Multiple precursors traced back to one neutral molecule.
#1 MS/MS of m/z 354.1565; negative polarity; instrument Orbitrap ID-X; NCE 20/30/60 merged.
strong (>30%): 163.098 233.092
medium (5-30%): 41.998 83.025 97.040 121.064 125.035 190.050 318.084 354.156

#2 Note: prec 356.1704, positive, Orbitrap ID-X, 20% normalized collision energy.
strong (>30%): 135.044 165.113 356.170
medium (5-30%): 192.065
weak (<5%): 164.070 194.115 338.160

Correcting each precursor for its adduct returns 355.1638 from 354.1565 as [M-H]-; 355.1631 from 356.1704 as [M+H]+.
1. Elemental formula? C18H21N5O3
2. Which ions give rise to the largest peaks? from the [M-H]- precursor, 233.092 C12H13N2O3-, 163.098 C8H11N4-, 121.064 C6H7N3-, 83.025 C3H3N2O-, 41.998 CNO-
3. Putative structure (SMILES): c1ccc(OC)c(C(=O)NCC(=O)N2CCn3c(nnc3C3CC3)C2)c1
